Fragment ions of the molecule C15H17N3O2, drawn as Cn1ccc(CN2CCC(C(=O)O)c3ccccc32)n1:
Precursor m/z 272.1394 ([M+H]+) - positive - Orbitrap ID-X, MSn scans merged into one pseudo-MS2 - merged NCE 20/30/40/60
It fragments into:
mz,intensity,formula
95.0602,999,C5H7N2+
226.1339,406,C14H16N3+
272.1396,181,C15H18N3O2+
55.0416,171,C3H5N+
42.0338,72,C2H4N+
54.0338,61,C3H4N+
144.0807,48,C10H10N+
52.0307,42,C4H4+
130.0650,38,C9H8N+
51.0229,32,C4H3+
68.0493,32,C4H6N+
50.0151,29,C4H2+
